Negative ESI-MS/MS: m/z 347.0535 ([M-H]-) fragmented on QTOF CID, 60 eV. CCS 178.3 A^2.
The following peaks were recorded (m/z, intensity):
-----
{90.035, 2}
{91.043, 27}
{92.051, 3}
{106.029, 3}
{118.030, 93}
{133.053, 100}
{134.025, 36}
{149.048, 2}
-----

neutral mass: 348.0602
precursor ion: C16H15N2O3S2-
fragments: 133.053 C8H7NO-, 118.030 C7H4NO-, 91.043 C6H5N-
formula: C16H16N2O3S2
rdbe: 10
smiles: CC(=O)Nc1ccc(S(=O)(=O)N2CCSc3ccccc32)cc1
